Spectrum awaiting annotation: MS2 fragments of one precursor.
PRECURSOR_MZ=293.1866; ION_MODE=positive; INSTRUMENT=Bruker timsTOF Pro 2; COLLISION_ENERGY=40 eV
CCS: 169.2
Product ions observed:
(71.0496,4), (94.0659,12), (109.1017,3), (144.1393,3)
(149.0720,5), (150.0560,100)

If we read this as [M+H]+, the neutral should be 293.1866 - 1.0073 = 292.1793 Da.
At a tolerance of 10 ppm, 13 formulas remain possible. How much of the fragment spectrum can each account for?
C9H24N8OS -0.2 ppm, 17%
C16H24N2O3 +2.2 ppm, 100%
C10H25N6O2P +5.7 ppm, 17%
Most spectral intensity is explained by C16H24N2O3; it sits at +2.2 ppm with RDBE 6.
Working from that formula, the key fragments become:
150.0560 C8H8NO2+, loss of C8H17NO
149.0720 C8H9N2O+, loss of C8H16O2
144.1393 C8H18NO+, loss of C8H7NO2
94.0659 C6H8N+, loss of C10H17NO3
71.0496 C4H7O+, loss of C12H18N2O2
Possible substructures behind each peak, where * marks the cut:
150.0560 *C(=O)c1c(C)cc(C)[nH]c1=O
144.1393 *NC(C)CCC1CCCO1
71.0496 *C1CCCO1
Answer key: 4,6-dimethyl-2-oxo-N-[4-(oxolan-2-yl)butan-2-yl]-1,2-dihydropyridine-3-carboxamide (C16H24N2O3); SMILES Cc1cc(C)c(C(=O)NC(C)CCC2CCCO2)c(=O)[nH]1
